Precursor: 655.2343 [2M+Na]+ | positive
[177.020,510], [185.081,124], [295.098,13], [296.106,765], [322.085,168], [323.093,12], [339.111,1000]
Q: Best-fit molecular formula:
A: C17H17FN2O3
Q: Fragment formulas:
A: 296.106 C16H16FNNaO2+
Q: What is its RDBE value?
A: 10
Q: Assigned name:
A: 2-{[3-(dimethylcarbamoyl)phenyl]methoxy}-6-fluorobenzamide
Q: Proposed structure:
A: CN(C)C(=O)c1cccc(COc2cccc(F)c2C(N)=O)c1
Q: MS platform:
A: Bruker timsTOF Pro 2
Q: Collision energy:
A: 60 eV
Q: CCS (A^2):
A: 242.0
